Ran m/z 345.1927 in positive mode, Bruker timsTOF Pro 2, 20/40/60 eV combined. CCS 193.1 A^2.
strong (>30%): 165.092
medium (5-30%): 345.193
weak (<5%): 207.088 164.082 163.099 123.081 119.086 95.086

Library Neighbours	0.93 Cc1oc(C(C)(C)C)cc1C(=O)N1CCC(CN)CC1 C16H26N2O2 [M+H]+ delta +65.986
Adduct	[M+H]+
Formula	C18H24N4O3
Groups	amide; pyrrolidine; furan; pyrazole
Smiles	Cc1oc(C(C)(C)C)cc1C(=O)N1CCC(C(=O)Nc2cn[nH]c2)C1
Name	1-(5-tert-butyl-2-methylfuran-3-carbonyl)-N-(1H-pyrazol-4-yl)pyrrolidine-3-carboxamide
